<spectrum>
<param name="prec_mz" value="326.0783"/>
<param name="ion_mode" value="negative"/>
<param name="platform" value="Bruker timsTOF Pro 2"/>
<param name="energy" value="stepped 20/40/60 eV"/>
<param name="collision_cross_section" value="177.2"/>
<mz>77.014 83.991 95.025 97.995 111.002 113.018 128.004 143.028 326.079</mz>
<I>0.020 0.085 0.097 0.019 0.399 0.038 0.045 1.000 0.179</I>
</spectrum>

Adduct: [M-H]-
Formula: C14H15F2N3O2S
Smiles: COCc1csc(NC(=O)NCCc2ccc(F)c(F)c2)n1
Name: 1-[2-(3,4-difluorophenyl)ethyl]-3-[4-(methoxymethyl)-1,3-thiazol-2-yl]urea
